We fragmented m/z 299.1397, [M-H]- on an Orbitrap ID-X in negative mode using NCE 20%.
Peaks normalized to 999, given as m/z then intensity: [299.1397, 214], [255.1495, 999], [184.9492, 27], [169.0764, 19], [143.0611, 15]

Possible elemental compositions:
C13H24F3O2P (+1.2 ppm), C17H20N2O3 (-1.4 ppm), C12H23F3N2OS (-4.5 ppm); 16 CHNOPSFCl formulas within 5 ppm
Suggest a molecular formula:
C17H20N2O3
Give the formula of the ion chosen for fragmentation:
C17H19N2O3-
Annotated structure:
COC1CCC(C(=O)O)(n2cc(-c3ccccc3)cn2)CC1
